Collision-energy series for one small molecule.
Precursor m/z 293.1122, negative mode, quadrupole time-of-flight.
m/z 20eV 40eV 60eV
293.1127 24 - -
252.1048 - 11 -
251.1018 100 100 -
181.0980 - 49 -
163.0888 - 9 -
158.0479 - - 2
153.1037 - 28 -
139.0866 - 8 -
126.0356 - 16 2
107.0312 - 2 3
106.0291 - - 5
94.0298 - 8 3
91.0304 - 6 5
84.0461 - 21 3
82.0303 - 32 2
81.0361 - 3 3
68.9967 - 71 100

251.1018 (C10H14F3N2O2-) is most intense at low collision energy but is overtaken by 68.9967 (CF3-) at high collision energy.
ADDUCT: [M-H]-
FORMULA: C12H17F3N2O3
SMILES: CC(=O)N1CC(O)CC1C(=O)NC(C1CC1)C(F)(F)F
NAME: (2R,4S)-1-acetyl-N-(1-cyclopropyl-2,2,2-trifluoroethyl)-4-hydroxypyrrolidine-2-carboxamide
